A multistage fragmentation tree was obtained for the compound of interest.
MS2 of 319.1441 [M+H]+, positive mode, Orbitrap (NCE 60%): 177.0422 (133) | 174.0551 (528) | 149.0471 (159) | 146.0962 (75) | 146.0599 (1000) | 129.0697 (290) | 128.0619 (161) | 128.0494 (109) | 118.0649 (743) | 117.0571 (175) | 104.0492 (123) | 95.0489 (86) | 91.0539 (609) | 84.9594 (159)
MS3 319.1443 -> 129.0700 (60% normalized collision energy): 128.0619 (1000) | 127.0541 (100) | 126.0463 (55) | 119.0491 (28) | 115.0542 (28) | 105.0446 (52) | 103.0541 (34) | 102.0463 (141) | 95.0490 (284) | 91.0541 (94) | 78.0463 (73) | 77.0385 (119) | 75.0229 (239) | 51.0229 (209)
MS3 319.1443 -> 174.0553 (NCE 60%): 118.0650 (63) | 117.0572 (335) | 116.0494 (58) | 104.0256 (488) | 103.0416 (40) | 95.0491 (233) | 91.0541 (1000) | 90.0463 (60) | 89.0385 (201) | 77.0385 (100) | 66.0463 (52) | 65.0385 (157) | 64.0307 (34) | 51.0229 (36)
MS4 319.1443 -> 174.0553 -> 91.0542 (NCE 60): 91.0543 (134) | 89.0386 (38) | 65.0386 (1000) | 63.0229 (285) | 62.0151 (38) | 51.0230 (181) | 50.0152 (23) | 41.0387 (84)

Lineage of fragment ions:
C20H19N2O2+ -(C10H10N2O2)-> C10H9+
C20H19N2O2+ -(C10H11N)-> C10H8NO2+
1. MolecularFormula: C20H18N2O2
2. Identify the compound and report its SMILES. COc1c(C(=O)N2CC=C(c3ccccc3)C2)[nH]c2ccccc12
